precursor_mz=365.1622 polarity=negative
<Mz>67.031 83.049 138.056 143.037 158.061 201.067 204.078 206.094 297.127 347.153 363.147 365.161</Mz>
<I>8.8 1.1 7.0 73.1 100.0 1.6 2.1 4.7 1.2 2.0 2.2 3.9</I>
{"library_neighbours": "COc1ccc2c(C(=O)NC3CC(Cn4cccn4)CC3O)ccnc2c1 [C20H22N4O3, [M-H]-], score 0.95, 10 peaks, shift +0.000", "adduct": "[M-H]-", "formula": "C20H22N4O3", "fragments": "158.061 C10H8NO-; 138.056 C7H8NO2-; 67.031 C3H3N2-", "smiles": "COc1cc(C(=O)NC2CC(Cn3cccn3)CC2O)c2ccccc2n1", "instrument": "Bruker timsTOF Pro 2", "collision_energy": "40 eV", "ccs": "193.5"}
